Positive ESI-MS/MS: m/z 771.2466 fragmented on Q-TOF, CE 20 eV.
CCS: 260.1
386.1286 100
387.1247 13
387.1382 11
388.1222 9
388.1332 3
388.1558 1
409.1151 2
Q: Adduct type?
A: [2M+H]+
Q: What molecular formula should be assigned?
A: C18H19N5O3S
